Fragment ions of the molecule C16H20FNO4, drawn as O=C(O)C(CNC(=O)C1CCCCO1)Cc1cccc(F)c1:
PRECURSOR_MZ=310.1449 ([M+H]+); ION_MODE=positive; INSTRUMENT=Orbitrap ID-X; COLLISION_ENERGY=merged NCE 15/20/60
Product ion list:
# Mass;int;annotation
57.070;17;C4H9+
67.054;20;C5H7+
85.065;70;C5H9O+
109.045;8;C7H6F+
115.054;37;C9H7+
130.086;100;C6H12NO2+
133.045;14;C9H6F+
135.060;72;C9H8F+
163.055;56;C10H8FO+
180.082;16;C10H11FNO+
292.134;69;C16H19FNO3+
310.145;20;C16H21FNO4+
